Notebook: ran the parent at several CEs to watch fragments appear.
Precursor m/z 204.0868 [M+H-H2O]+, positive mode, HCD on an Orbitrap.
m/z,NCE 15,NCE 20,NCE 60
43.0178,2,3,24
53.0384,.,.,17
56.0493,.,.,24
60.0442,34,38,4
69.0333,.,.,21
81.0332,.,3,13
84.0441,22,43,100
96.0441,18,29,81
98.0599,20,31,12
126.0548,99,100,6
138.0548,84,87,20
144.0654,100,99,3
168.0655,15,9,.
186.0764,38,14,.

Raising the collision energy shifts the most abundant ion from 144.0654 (C6H10NO3+) to 84.0441 (C4H6NO+).
{"fragments": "186.0764 C8H12NO4+, 168.0655 C8H10NO3+, 144.0654 C6H10NO3+, 138.0548 C7H8NO2+, 126.0548 C6H8NO2+, 98.0599 C5H8NO+, 96.0441 C5H6NO+, 84.0441 C4H6NO+", "formula": "C8H15NO6", "class": "Organooxygen compounds / Carbohydrates and carbohydrate conjugates", "smiles": "CC(=O)NC1C(O)OC(CO)C(O)C1O"}
